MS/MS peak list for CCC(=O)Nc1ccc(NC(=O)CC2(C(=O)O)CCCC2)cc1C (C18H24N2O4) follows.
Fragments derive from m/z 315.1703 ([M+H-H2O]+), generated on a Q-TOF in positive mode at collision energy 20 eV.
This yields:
(124.0761, 100) (C7H10NO+);
(315.1707, 72) (C18H23N2O3+);
(141.1028, 16);
(81.0698, 14) (C6H9+);
(80.0493, 7);
(98.0963, 5) (C6H12N+);
(175.0757, 5);
(79.0542, 4) (C6H7+);
(96.0808, 3) (C6H10N+)
Collision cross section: 172.8
